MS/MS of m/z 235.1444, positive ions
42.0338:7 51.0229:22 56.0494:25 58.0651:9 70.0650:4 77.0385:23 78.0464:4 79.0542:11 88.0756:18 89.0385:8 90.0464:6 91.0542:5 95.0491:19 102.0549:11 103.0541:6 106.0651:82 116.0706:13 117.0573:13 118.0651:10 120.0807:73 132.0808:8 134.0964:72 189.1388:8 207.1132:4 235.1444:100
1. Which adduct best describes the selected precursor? [M+H]+
2. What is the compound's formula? C13H18N2O2
3. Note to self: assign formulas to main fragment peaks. 134.0964 C9H12N+; 120.0807 C8H10N+; 106.0651 C7H8N+
4. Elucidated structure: O=C(O)CN1CCCN(c2ccccc2)CC1
5. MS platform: Orbitrap ID-X, MSn scans merged into one pseudo-MS2
6. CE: merged NCE 20/30/40/45/60
